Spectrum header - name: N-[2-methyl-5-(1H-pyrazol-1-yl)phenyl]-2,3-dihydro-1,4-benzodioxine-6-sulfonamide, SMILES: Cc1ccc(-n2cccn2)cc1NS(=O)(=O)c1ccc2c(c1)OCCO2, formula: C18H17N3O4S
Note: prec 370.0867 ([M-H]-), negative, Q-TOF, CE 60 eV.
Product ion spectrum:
- above 30% of base peak: 172.087 [C10H10N3-] / 135.046 [C8H7O2-] / 95.014
- 5-30%: 276.080 / 260.083 / 208.088 / 123.009 / 107.015 [C6H3O2-]
Collision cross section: 186.9
